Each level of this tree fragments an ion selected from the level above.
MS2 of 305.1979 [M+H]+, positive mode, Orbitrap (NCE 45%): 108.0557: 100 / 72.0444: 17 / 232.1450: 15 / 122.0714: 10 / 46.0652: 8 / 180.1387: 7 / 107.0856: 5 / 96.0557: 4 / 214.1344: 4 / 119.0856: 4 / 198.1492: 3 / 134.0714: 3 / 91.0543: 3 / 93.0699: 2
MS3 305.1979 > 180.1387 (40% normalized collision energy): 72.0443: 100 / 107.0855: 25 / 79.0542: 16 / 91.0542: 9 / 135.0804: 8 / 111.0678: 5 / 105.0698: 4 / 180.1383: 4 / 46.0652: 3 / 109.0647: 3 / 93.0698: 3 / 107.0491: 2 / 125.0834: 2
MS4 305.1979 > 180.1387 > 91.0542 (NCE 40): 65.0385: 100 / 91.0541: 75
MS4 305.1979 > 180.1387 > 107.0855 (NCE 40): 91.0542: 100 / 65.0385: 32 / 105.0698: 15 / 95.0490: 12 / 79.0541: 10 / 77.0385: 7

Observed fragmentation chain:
C16H25N4O2+ -(C5H7N3O)-> C11H18NO+ -(C4H11NO)-> C7H7+
C16H25N4O2+ -(C5H7N3O)-> C11H18NO+ -(C3H7NO)-> C8H11+
Question: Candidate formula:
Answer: C16H24N4O2
Question: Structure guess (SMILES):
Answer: C1(C2CCC(C(=O)N(C)C)O2)CCN(c2ncccn2)CC1
